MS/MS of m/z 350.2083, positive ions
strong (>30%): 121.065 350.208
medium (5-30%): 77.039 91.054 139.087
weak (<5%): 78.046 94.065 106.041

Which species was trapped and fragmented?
[M+H]+
Top-ranked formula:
C18H27N3O4
Ion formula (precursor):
C18H28N3O4+
Calculate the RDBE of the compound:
7
Can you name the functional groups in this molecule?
amide; methoxy; tertiary amine; benzene ring; piperidine
Give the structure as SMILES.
c1ccc(COC(C)C(=O)NC2CCN(CC(N)=O)CC2)cc1OC
Instrument:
Bruker timsTOF Pro 2
Which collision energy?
stepped 20/40/60 eV
Collision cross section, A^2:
182.5
